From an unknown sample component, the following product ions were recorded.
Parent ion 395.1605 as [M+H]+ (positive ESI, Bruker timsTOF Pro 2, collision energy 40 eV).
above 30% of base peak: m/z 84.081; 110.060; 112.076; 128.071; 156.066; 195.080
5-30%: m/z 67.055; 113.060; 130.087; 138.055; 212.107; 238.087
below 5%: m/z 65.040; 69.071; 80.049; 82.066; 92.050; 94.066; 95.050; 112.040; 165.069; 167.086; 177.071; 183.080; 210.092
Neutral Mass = 394.1529
Precursor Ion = C22H23N2O5+
Fragments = 195.080 C14H11O+, 156.066 C7H10NO3+, 138.055 C7H8NO2+, 128.071 C6H10NO2+, 112.076 C6H10NO+, 110.060 C6H8NO+, 84.081 C5H10N+, 67.055 C5H7+
Diagnostic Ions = 84.081 = tetrahydropyridinium (piperidine type)
Formula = C22H22N2O5
Rdbe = 13
Groups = carboxylic acid; amide; benzene ring; piperidine
Name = 1-({[3-(2,3-dihydro-1-benzofuran-5-yl)phenyl]carbamoyl}carbonyl)piperidine-4-carboxylic acid
Smiles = O=C(Nc1cccc(-c2ccc3c(c2)CCO3)c1)C(=O)N1CCC(C(=O)O)CC1
